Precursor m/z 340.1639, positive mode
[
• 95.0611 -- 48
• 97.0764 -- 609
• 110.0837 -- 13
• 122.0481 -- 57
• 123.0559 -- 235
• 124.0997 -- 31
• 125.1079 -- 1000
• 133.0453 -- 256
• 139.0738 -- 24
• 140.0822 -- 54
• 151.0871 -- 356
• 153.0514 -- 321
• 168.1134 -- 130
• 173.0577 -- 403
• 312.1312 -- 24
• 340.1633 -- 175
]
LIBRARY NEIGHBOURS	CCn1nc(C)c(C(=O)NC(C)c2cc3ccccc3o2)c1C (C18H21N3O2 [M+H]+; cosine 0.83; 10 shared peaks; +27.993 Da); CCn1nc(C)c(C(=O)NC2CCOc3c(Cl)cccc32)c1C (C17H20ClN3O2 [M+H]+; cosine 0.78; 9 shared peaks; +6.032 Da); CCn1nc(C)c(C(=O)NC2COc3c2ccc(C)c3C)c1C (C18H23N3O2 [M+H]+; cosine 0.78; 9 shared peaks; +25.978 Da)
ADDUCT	[M+H]+
CANDIDATE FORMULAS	C17H20F3N3O (+2.3 ppm), C15H17N9O (+3.0 ppm), C7H21F4N9S (-3.1 ppm); 42 CHNOPSFCl formulas within 10 ppm
FORMULA	C17H20F3N3O
RDBE	8
SMILES	Cc1c(C(=O)NC(C)c2ccc(C(F)(F)F)cc2)c(C)nn1CC
INSTRUMENT	Bruker timsTOF Pro 2
COLLISION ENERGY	40 eV
CCS	185.9
